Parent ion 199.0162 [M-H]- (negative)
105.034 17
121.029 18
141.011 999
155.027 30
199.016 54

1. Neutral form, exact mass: 200.0240
2. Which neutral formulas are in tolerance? C7H5FN2O4 (+0.7 ppm), C5H7F3N2OS (+1.8 ppm), C8H9O4P (-1.8 ppm), C9H9ClO3 (-2.7 ppm); 6 CHNOPSFCl formulas within 5 ppm
3. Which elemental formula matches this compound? C9H9ClO3
4. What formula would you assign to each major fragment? 155.027 C8H8ClO-, 141.011 C7H6ClO-
5. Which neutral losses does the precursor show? CO2 (carbon dioxide) to 155.027
6. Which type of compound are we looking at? Benzene and substituted derivatives / Phenoxyacetic acid derivatives
7. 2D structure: Cc1cc(Cl)ccc1OCC(=O)O
8. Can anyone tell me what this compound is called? MCPA
9. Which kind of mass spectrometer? Orbitrap ID-X, MSn scans merged into one pseudo-MS2
10. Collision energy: merged NCE 15/20/40/60
